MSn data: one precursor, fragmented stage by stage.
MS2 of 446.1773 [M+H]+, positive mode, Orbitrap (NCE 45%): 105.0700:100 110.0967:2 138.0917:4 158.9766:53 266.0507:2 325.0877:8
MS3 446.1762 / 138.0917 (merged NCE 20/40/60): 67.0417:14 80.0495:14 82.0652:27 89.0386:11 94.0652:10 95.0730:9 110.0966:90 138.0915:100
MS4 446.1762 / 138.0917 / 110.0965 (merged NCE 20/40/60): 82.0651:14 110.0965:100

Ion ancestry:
C24H30Cl2N3O+, minus C16H18Cl2N2 gives C8H12NO+, minus CO gives C7H12N+
{"formula": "C24H29Cl2N3O", "class": "Organoheterocyclic compounds > Azaspirodecane derivatives", "smiles": "Cc1ccc(CNC(=O)N2CCCC3(CCN(Cc4ccc(Cl)c(Cl)c4)C3)C2)cc1"}
